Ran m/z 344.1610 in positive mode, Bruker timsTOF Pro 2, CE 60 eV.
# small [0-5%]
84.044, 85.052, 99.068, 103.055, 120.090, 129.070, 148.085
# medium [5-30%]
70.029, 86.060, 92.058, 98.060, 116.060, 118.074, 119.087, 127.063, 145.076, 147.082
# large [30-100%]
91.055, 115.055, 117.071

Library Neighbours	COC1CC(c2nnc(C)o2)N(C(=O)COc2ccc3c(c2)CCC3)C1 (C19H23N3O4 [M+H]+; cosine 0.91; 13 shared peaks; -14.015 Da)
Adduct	[M+H]+
Formula	C18H21N3O4
Precursor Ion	C18H22N3O4+
Fragments	147.082 C10H11O+; 119.087 C9H11+; 117.071 C9H9+; 115.055 C9H7+; 91.055 C7H7+
Groups	amide; benzene ring; morpholine
Smiles	Cc1nnc(C2COCCN2C(=O)COc2ccc3c(c2)CCC3)o1
